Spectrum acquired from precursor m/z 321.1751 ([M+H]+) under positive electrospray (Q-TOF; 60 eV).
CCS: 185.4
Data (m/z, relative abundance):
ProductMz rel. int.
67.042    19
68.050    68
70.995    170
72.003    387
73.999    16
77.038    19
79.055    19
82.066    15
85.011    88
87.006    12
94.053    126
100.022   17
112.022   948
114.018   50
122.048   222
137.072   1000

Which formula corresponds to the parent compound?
C16H24N4OS
What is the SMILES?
Cc1csc(CNC(=O)c2cc(C(C)C)n(C(C)(C)C)n2)n1
Record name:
1-tert-butyl-N-[(4-methyl-1,3-thiazol-2-yl)methyl]-5-(propan-2-yl)-1H-pyrazole-3-carboxamide
